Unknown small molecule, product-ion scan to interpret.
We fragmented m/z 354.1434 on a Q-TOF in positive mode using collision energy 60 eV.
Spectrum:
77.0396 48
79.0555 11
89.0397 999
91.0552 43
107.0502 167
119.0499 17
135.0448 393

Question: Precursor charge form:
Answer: [M+H]+
Question: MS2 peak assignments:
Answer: 135.0448 C8H7O2+
Question: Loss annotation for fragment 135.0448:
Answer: C9H12F3N3
Question: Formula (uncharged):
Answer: C17H18F3N3O2
Question: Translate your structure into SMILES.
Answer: O=C(c1cccc(CO)c1)N1CCCC(c2ncc(C(F)(F)F)[nH]2)C1
